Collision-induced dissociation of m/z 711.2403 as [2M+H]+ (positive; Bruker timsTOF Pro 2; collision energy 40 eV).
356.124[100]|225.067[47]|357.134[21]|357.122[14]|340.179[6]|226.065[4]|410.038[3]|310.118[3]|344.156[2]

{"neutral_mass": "355.1168", "formula": "C18H17N3O5", "fragments": "356.124 C18H18N3O5+; 310.118 C17H16N3O3+; 225.067 C13H9N2O2+", "smiles": "O=C(Nc1cccc(C(=O)N2CCOC(C(=O)O)C2)c1)c1cccnc1", "name": "4-[3-(pyridine-3-amido)benzoyl]morpholine-2-carboxylic acid"}
